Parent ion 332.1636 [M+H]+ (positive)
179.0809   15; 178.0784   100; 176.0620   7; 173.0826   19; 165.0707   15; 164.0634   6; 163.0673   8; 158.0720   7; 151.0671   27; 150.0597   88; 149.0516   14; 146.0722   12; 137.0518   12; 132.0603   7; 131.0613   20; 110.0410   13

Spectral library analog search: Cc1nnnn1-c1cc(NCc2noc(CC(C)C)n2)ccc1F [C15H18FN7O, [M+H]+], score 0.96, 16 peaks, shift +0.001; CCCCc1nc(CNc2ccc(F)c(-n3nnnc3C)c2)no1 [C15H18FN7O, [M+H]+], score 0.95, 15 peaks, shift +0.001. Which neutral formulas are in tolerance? C15H18FN7O (+1.9 ppm), C15H26FN3S2 (+3.3 ppm), C10H18F5N7 (+5.9 ppm), C11H24ClF2N5O2 (-7.1 ppm); 44 CHNOPSFCl formulas within 10 ppm. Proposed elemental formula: C15H18FN7O. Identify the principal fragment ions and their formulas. 176.0620 C9H7FN3+, 173.0826 C9H9N4+, 164.0634 C8H7FN3+, 110.0410 C6H5FN+. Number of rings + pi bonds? 10. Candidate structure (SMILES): Cc1nnnn1-c1cc(NCc2noc(C(C)(C)C)n2)ccc1F. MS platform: Bruker timsTOF Pro 2. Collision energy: 40 eV. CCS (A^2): 185.1.
